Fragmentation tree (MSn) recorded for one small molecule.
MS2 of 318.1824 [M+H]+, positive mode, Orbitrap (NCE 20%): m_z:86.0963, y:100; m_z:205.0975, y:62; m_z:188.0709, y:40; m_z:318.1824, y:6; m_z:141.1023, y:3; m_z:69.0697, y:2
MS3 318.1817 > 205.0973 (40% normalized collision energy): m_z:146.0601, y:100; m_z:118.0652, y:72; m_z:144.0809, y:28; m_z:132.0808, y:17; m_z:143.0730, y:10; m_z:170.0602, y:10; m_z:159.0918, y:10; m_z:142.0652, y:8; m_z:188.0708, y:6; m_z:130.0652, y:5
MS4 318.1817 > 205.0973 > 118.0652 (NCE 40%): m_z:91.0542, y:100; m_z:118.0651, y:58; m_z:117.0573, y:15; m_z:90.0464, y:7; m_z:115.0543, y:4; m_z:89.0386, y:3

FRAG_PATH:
C17H24N3O3+ -(C6H11NO)-> C11H13N2O2+ -(C3H5NO2)-> C8H8N+
Which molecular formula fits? C17H23N3O3
Compound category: Carboxylic acids and derivatives / Amino acids, peptides, and analogues
SMILES: CCC(C)C(N)C(=O)NC(Cc1c[nH]c2ccccc12)C(=O)O
Proposed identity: isoleucyltryptophan
